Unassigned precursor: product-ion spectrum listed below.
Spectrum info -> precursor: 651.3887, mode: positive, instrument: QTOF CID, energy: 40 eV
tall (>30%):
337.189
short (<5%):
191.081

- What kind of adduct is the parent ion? [2M+Na]+
- Which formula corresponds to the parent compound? C19H26N2O2
- Canonical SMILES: CCCC(C)(NC(=O)c1ccc(CN(C)C)o1)c1ccccc1
